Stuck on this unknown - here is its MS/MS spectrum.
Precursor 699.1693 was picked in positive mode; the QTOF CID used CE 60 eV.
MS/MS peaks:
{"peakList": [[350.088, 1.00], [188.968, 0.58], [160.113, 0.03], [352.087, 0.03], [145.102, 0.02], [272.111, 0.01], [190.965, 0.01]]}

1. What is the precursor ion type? [2M+H]+
2. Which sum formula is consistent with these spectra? C17H19NO3S2
3. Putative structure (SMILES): CS(=O)(=O)c1cc(C(=O)N2CCC(Cc3ccccc3)C2)cs1
